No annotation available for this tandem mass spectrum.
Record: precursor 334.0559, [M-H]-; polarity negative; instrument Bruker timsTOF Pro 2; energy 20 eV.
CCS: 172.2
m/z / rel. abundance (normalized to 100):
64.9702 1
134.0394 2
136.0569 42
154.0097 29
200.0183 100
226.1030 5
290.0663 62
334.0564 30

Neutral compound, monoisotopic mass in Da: 335.0628
What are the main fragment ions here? 290.0663 C15H13FNO2S-, 200.0183 C8H7FNO2S-, 136.0569 C8H7FN-
The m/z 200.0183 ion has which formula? C8H7FNO2S-
Give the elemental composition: C16H14FNO4S
Enter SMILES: Cc1ccc(S(=O)(=O)N2CCc3ccc(F)cc32)cc1C(=O)O
Common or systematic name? 5-[(6-fluoro-2,3-dihydro-1H-indol-1-yl)sulfonyl]-2-methylbenzoic acid
